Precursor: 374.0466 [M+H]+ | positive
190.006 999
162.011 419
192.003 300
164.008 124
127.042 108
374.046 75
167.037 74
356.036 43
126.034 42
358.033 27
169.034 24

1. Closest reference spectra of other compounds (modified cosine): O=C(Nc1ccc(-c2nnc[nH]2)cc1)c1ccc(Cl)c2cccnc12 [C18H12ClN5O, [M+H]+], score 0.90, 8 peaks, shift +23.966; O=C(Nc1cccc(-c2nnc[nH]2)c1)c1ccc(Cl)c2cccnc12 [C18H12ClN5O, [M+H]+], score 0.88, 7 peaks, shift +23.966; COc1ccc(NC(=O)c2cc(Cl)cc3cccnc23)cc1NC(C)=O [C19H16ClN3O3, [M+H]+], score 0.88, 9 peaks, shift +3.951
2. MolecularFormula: C18H13Cl2N3O2
3. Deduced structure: N(C(=O)c1cc(Cl)cc2cccnc12)c1ccc(Cl)c(C(=O)NC)c1
4. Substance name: 6-chloro-N-[4-chloro-3-(methylcarbamoyl)phenyl]quinoline-8-carboxamide
5. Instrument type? Bruker timsTOF Pro 2
6. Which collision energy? 20/40/60 eV combined
7. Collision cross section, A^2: 190.4
